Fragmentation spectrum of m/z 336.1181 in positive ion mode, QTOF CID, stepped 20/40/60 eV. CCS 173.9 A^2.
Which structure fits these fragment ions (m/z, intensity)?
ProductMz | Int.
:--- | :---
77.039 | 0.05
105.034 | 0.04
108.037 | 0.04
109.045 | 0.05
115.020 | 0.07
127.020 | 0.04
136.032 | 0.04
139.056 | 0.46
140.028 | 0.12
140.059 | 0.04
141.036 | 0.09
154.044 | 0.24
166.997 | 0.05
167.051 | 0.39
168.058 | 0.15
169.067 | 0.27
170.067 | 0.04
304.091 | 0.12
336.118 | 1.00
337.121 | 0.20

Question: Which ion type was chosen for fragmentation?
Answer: [M+H]+
Question: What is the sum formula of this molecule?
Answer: C16H18FN3O2S
Question: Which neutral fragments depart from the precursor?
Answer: CH4O (methanol) to 304.091
Question: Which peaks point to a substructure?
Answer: 109.045 = fluorobenzyl; 105.034 = benzoyl; 77.039 = phenyl
Question: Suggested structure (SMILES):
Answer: COC(=O)c1ccc(CSc2nnc3n2CCCCC3)cc1F
Question: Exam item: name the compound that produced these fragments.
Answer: methyl 2-fluoro-4-({5H,6H,7H,8H,9H-[1,2,4]triazolo[4,3-a]azepin-3-ylsulfanyl}methyl)benzoate
